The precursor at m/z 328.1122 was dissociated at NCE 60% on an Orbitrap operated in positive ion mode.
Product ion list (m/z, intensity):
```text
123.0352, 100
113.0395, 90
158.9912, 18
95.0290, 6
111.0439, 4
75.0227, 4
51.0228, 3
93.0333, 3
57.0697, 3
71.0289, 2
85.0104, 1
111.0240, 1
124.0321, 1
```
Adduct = [M+H]+
Formula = C14H18FN3O3S
Smiles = c1cc(S(=O)(=O)N(C)Cc2noc(C(C)(C)C)n2)ccc1F
Name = N-[(5-tert-butyl-1,2,4-oxadiazol-3-yl)methyl]-4-fluoro-N-methylbenzene-1-sulfonamide
